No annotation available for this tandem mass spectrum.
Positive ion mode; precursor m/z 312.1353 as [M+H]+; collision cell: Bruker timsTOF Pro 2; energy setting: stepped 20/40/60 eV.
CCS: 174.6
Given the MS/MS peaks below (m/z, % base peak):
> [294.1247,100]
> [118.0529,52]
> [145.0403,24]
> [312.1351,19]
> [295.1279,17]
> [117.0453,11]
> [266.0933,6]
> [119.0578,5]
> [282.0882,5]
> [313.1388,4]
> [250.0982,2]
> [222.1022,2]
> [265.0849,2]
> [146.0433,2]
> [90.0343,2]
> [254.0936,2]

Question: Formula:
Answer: C17H17N3O3
Question: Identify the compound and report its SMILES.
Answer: CCOc1ccc(NC(=O)c2ccn3ccnc3c2)cc1CO
